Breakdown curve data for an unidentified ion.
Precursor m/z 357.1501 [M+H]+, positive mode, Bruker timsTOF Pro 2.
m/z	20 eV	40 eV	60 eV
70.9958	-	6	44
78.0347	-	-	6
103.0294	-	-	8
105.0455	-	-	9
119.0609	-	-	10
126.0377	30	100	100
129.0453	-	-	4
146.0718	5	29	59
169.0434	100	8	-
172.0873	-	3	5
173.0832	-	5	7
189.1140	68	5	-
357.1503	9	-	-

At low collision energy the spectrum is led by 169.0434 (C7H9N2OS+); at high energy, 126.0377 (C6H8NS+) takes over.
formula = C17H20N6OS
smiles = CCc1nc(CNC(=O)N2CCN(c3ncccc3C#N)CC2)cs1
